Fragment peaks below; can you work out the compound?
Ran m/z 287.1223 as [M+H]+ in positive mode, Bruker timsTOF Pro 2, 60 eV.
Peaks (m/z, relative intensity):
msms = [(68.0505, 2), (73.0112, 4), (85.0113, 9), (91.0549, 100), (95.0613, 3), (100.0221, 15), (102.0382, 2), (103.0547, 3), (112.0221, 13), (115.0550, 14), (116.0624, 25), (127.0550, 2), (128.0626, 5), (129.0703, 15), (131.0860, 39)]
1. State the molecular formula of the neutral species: C16H18N2OS
2. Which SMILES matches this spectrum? Cc1ncsc1CNC(=O)C1CCc2ccccc2C1
3. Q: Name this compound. N-[(4-methyl-1,3-thiazol-5-yl)methyl]-1,2,3,4-tetrahydronaphthalene-2-carboxamide
